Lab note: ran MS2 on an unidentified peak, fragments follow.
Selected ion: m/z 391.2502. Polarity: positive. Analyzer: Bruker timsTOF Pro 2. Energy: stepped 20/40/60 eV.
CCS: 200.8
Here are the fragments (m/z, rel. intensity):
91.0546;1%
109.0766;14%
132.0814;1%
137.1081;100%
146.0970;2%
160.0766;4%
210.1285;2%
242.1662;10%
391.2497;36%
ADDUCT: [M+H]+
FORMULA: C24H30N4O
SMILES: Cc1ccc(C)c(NC(=O)C(NCCCn2nc(C)cc2C)c2ccccc2)c1
